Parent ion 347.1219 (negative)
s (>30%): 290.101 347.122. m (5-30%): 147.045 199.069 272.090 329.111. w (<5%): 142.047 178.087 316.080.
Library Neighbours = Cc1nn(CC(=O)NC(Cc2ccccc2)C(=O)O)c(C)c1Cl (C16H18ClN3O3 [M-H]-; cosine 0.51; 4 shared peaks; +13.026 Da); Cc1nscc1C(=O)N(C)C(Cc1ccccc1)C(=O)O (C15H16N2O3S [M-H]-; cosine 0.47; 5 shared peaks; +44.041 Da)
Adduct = [M-H]-
Neutral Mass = 348.1285
Candidate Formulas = C18H18F2N2O3 (+1.8 ppm), C22H21O2P (+3.6 ppm), C10H23ClF2N6OS (-5.4 ppm); 85 CHNOPSFCl formulas within 10 ppm
Formula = C18H18F2N2O3
Precursor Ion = C18H17F2N2O3-
Groups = amide; phenol; benzene ring; aryl fluoride
Name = N-[(3,4-difluorophenyl)(methylcarbamoyl)methyl]-3-(2-hydroxyphenyl)propanamide
Smiles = CNC(=O)C(NC(=O)CCc1ccccc1O)c1ccc(F)c(F)c1
Instrument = Bruker timsTOF Pro 2
Collision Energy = 20 eV
Ccs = 177.4
